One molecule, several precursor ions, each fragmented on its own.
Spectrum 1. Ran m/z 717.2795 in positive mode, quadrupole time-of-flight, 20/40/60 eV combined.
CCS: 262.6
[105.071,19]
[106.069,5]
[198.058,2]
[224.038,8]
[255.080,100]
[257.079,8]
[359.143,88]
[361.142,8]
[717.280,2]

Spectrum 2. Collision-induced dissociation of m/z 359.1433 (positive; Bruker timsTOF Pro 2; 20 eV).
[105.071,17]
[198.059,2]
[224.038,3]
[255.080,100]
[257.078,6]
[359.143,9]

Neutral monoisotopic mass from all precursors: 358.1361 from 717.2795 as [2M+H]+, 358.1360 from 359.1433 as [M+H]+.
{"formula": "C19H22N2O3S", "fragments": "from the [2M+H]+ precursor, 224.038 C10H10NO3S+, 105.071 C8H9+", "smiles": "CC(c1ccccc1)N(C)C(=O)c1ccc(N2CCCS2(=O)=O)cc1"}
